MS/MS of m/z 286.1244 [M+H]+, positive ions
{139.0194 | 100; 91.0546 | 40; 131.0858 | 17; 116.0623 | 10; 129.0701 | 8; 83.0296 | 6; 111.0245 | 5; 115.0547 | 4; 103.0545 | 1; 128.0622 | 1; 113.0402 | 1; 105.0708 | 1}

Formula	C17H16FNO2
Fragments	139.0194 C7H4FO2+, 131.0858 C10H11+, 129.0701 C10H9+, 116.0623 C9H8+, 91.0546 C7H7+
Diagnostic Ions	91.0546 = benzyl/tropylium
Smiles	O=C(c1ccc(O)cc1F)N1CC(Cc2ccccc2)C1
Instrument	Bruker timsTOF Pro 2
Collision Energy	40 eV
Ccs	164.7
